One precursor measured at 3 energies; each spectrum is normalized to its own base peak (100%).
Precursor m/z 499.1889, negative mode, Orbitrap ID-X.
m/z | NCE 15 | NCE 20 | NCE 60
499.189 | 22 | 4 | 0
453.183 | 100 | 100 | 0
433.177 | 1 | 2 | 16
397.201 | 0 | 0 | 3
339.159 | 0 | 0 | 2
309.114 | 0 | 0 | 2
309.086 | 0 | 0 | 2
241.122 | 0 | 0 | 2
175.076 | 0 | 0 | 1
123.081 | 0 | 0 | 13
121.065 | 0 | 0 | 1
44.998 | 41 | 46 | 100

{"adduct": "[M+HCOO]-", "fragments": "453.183 C24H31ClFO5-; 433.177 C24H30ClO5-", "formula": "C24H32ClFO5", "class": "Lipids and lipid-like molecules > Steroids and steroid derivatives > Pregnane steroids", "smiles": "CC1(C)OC2CC3C4CCC5=CC(=O)CCC5(C)C4(F)C(O)CC3(C)C2(C(=O)CCl)O1", "name": "halcinonide"}
